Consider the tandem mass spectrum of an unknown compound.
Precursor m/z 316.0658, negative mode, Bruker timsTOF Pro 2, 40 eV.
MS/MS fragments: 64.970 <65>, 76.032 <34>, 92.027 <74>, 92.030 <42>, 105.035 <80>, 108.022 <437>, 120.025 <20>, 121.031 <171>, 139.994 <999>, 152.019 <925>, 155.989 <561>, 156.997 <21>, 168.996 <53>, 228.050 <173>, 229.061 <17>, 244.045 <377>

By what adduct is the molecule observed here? [M-H]-. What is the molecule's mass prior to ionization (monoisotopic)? 317.0733. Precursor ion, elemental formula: C13H15FNO5S-. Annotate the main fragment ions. 155.989 C6H4O3S-, 152.019 C4H7FNO2S-, 108.022 C6H4O2-. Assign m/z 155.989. C6H4O3S-. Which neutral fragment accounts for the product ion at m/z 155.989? C7H11FNO2. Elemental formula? C13H16FNO5S. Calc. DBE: 6. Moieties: carboxylic acid; sulfonamide; benzene ring; pyrrolidine. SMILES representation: CCOc1ccc(S(=O)(=O)N2CCC(F)C2)cc1C(=O)O.
